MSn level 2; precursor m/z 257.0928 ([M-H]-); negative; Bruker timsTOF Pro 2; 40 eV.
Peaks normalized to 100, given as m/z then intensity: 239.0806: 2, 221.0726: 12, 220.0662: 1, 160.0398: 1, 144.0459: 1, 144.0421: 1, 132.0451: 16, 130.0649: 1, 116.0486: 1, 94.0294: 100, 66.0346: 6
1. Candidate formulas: C12H16F2N2S (-0.6 ppm), C14H14N2O3 (-1.4 ppm), C7H20ClN4O2P (-4.5 ppm); 23 CHNOPSFCl formulas within 10 ppm
2. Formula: C14H14N2O3
3. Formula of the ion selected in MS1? C14H13N2O3-
4. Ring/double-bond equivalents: 9
5. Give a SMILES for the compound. Cc1ccc(CO)cc1NC(=O)c1cc[nH]c(=O)c1
6. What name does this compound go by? N-[5-(hydroxymethyl)-2-methylphenyl]-2-oxo-1,2-dihydropyridine-4-carboxamide
